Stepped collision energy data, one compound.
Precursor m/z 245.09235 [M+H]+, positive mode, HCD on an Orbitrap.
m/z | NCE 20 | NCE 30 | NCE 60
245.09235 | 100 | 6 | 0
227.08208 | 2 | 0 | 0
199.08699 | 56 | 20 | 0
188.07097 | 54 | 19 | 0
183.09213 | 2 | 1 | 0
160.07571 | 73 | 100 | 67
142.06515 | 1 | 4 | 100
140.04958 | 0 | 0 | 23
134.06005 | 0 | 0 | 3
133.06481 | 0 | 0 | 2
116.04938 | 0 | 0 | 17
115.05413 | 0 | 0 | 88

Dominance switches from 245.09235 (C13H13N2O3+) to 142.06515 (C10H8N+) across the collision energy range.
What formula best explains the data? C13H12N2O3
Resolved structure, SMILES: Cc1cc(C(=O)NCC(=O)O)nc2ccccc12
